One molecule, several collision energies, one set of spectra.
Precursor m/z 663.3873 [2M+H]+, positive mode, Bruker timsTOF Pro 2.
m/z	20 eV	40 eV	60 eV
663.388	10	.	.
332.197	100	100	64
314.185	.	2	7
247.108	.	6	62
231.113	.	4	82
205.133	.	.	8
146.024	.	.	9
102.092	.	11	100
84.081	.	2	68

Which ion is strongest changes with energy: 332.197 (C18H26N3O3+) at the low end, 102.092 (C5H12NO+) at the high end.
Fragments	332.197 C18H26N3O3+; 247.108 C13H15N2O3+; 231.113 C13H15N2O2+; 102.092 C5H12NO+; 84.081 C5H10N+
Formula	C18H25N3O3
Smiles	O=C(Nc1cccc(C(=O)N2CCCCC2)c1)N1CCCC(O)C1
Name	3-hydroxy-N-[3-(piperidine-1-carbonyl)phenyl]piperidine-1-carboxamide
